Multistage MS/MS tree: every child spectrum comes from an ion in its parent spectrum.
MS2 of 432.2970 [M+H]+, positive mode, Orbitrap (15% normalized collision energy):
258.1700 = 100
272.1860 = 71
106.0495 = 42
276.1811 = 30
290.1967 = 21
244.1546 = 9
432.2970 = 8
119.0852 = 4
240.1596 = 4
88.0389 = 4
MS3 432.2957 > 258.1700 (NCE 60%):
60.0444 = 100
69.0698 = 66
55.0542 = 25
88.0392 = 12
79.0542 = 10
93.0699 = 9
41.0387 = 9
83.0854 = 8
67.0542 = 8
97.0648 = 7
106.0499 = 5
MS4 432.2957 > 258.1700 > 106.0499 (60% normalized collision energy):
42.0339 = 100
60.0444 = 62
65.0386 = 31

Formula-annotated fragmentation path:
C22H42NO7+ -(C9H18O3)-> C13H24NO4+ -(C10H16O)-> C3H8NO3+
Question: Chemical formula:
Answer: C22H41NO7
Question: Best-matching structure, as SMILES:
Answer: CCC(C)CCC(O)CC(=O)OC(CCCCC(C)C)CC(=O)NC(CO)C(=O)O
